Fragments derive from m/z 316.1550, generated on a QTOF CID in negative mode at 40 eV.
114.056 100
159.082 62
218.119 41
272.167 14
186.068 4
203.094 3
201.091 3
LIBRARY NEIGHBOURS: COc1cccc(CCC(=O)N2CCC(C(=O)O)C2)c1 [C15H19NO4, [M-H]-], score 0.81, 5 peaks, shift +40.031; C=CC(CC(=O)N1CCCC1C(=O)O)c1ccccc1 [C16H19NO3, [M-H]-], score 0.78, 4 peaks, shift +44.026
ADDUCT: [M-H]-
CANDIDATE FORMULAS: C8H21F2N7O4 (-0.1 ppm), C13H24ClN5O2 (+1.3 ppm), C18H23NO4 (-1.4 ppm), C11H20F5N5 (-5.1 ppm), C14H27N3OS2 (+8.6 ppm); 27 CHNOPSFCl formulas within 10 ppm
FORMULA: C18H23NO4
FRAGMENTS: 218.119 C13H16NO2-, 159.082 C11H11O-, 114.056 C5H8NO2-
RDBE: 8
GROUPS: carboxylic acid, amide, methoxy, benzene ring, pyrrolidine
SMILES: COc1ccc2c(c1)CCCC2CC(=O)N1CCC(C(=O)O)C1
